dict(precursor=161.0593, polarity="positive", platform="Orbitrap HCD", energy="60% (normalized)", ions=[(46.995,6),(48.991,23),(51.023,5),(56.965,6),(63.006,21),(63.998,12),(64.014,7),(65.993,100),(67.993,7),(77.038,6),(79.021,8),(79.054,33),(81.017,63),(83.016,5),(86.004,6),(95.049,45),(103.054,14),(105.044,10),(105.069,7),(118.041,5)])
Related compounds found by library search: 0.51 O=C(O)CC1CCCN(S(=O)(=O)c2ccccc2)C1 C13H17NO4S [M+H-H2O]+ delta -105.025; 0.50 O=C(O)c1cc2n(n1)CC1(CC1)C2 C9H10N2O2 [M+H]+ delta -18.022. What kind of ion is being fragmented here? [M+H-H2O]+. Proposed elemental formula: C10H10O3. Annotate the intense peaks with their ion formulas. 118.041 C8H6O+; 105.069 C8H9+; 103.054 C8H7+; 79.054 C6H7+; 77.038 C6H5+. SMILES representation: Cc1cc2c(c(C(=O)O)c1)OCC2.
